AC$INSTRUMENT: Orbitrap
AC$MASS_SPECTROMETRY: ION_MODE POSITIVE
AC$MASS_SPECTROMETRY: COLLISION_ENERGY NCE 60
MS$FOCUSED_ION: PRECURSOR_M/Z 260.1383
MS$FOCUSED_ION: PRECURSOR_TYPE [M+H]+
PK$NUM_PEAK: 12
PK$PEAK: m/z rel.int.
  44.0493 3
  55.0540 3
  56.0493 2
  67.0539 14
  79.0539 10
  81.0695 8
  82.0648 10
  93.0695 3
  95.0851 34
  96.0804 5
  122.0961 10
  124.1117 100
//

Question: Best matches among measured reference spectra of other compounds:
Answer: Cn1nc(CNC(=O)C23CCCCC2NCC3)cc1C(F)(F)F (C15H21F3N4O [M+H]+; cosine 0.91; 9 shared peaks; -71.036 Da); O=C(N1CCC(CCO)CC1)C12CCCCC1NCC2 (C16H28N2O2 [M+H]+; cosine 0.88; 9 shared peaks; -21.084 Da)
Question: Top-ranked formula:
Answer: C14H17N3O2
Question: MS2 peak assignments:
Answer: 124.1117 C8H14N+; 95.0851 C7H11+; 82.0648 C5H8N+; 79.0539 C6H7+; 67.0539 C5H7+
Question: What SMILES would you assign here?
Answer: c1cc(-c2noc(C34CCCCC3NCC4)n2)co1
